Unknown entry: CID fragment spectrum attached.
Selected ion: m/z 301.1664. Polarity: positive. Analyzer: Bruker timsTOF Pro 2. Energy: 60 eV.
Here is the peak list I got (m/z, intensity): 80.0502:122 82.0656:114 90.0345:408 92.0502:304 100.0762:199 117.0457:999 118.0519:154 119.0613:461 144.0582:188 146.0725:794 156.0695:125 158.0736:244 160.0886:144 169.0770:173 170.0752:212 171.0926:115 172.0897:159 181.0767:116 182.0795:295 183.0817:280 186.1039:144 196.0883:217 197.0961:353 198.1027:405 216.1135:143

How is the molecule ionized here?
[M+H]+
Computed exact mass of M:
300.1586
Composition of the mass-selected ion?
C16H21N4O2+
Top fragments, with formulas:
198.1027 C12H12N3+; 196.0883 C12H10N3+; 158.0736 C9H8N3+; 146.0725 C8H8N3+; 119.0613 C7H7N2+; 117.0457 C7H5N2+; 92.0502 C6H6N+; 90.0345 C6H4N+
Do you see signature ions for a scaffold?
100.0762 = methylene-morpholinium
Proposed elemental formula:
C16H20N4O2
Which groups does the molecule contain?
amide, aniline nitrogen, nitrile, pyridine, piperidine, morpholine
Give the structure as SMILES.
N1(C(C)=O)CCOC2CCN(c3nc(C)ccc3C#N)CC21
